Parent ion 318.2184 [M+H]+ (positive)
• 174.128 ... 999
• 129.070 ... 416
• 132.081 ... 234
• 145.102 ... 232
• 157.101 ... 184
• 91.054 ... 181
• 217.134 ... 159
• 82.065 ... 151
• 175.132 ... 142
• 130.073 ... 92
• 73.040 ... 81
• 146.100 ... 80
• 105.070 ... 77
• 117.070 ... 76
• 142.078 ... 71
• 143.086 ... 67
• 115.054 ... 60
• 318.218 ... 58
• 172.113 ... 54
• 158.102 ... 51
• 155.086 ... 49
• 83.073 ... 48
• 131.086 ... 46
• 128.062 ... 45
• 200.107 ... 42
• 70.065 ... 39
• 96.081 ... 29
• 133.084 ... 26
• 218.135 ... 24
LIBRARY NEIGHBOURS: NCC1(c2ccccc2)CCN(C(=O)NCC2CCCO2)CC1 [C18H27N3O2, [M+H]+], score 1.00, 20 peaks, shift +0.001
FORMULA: C18H27N3O2
SMILES: NCC1(c2ccccc2)CCN(C(=O)NC2CCCOC2)CC1
INSTRUMENT: Bruker timsTOF Pro 2
COLLISION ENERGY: 40 eV
CCS: 178.3
